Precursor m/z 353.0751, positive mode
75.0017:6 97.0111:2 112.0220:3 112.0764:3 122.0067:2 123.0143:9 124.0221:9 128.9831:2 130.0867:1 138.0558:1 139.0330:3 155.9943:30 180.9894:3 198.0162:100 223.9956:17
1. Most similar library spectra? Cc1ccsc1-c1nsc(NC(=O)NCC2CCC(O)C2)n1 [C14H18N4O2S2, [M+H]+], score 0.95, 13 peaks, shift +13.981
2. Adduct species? [M+H]+
3. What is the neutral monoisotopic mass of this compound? 352.0664
4. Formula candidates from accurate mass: C12H10F2N8OS (+3.4 ppm), C14H16N4O3S2 (+4.1 ppm), C16H15Cl2FN4 (+5.8 ppm); 134 CHNOPSFCl formulas within 10 ppm
5. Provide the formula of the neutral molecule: C14H16N4O3S2
6. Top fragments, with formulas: 223.9956 C8H6N3OS2+; 198.0162 C7H8N3S2+; 180.9894 C7H5N2S2+; 112.0764 C6H10NO+
7. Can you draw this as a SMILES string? Cc1ccsc1-c1nsc(NC(=O)NC2CCC(C(=O)O)C2)n1
8. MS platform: Bruker timsTOF Pro 2
9. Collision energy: 40 eV
10. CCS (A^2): 183.9
